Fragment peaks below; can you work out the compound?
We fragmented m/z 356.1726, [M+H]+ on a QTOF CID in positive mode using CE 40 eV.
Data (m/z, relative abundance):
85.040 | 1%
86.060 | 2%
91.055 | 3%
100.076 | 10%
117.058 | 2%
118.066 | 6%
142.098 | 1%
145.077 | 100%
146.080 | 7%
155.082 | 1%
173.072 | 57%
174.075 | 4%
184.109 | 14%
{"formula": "C18H21N5O3", "groups": "amide; benzene ring; morpholine; pyrazole", "smiles": "Cc1nnc(C2CN(C(=O)Cc3nn(C)c4ccccc34)CC(C)O2)o1"}
